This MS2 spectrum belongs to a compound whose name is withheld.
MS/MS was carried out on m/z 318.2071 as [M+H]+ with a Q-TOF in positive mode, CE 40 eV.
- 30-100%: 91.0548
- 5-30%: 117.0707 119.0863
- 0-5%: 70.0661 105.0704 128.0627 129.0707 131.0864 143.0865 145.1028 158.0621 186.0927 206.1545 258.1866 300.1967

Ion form [M+H]+; neutral M computed as 318.2071 - 1.0073 = 317.1998.
12 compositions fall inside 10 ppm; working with C19H27NO3 (+2.3 ppm; RDBE 7).
Can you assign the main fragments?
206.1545 C13H20NO+, loss of C6H8O2
143.0865 C11H11+, loss of C8H17NO3
129.0707 C10H9+, loss of C9H19NO3
119.0863 C9H11+, loss of C10H17NO3
117.0707 C9H9+, loss of C10H19NO3
91.0548 C7H7+, loss of C12H21NO3; benzyl/tropylium
Fragments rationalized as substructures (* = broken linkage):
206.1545 *N1CCC(OCCCc2ccccc2)C1
119.0863 *CCCc1ccccc1
117.0707 *CCCc1ccccc1
91.0548 *Cc1ccccc1
Identity: 2-[1-(hydroxymethyl)cyclopropyl]-1-[3-(3-phenylpropoxy)pyrrolidin-1-yl]ethan-1-one, C19H27NO3, structure c1ccccc1CCCOC1CCN(C(=O)CC2(CO)CC2)C1.
